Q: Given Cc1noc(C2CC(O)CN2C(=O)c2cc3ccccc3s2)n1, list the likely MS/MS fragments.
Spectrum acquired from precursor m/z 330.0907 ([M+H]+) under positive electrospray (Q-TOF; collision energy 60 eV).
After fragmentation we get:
# abundant (30-100%)
89.039 133.012 [C8H5S+] 161.006 [C9H5OS+]
# less abundant (5-30%)
163.002
# low abundance (0-5%)
135.007
CCS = 174.4
